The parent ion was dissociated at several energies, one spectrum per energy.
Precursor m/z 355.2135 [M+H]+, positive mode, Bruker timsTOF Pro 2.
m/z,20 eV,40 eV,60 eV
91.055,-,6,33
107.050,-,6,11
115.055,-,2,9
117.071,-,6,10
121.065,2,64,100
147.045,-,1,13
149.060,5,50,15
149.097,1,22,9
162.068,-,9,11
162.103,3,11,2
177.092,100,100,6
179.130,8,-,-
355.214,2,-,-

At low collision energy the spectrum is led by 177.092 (C11H13O2+); at high energy, 121.065 (C8H9O+) takes over.
- Candidate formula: C20H26N4O2
- Enter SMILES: C1(NC2CCN(c3ncccn3)CC2)CCCOc2ccc(OC)cc21
- Record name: N-(7-methoxy-2,3,4,5-tetrahydro-1-benzoxepin-5-yl)-1-(pyrimidin-2-yl)piperidin-4-amine
